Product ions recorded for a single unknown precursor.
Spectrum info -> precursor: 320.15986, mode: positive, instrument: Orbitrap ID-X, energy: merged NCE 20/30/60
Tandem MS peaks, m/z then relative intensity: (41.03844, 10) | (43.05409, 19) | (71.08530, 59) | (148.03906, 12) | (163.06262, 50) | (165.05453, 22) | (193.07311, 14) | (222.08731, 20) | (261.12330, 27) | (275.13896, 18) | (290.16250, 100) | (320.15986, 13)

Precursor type [M+H]+; M(neutral) = 320.15986 - 1.0073 = 319.1526 Da.
16 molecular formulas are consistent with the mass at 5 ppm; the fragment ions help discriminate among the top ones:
C14H23F2N3OS -1.3 ppm, 82%
C16H21N3O4 -2.0 ppm, 100%
C9H21N9O2S -4.1 ppm, 86%
Since C16H21N3O4 explains more fragment intensity than any rival, it was chosen (-2.0 ppm, RDBE 8).
The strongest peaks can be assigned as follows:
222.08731 C10H12N3O3+, loss of C6H10O
71.08530 C5H11+, loss of C11H11N3O4
43.05409 C3H7+, loss of C13H15N3O4
41.03844 C3H5+, loss of C13H17N3O4
We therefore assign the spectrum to CCC(CC)C(=O)Nc1nonc1-c1ccc(OC)c(OC)c1, a compound of formula C16H21N3O4.
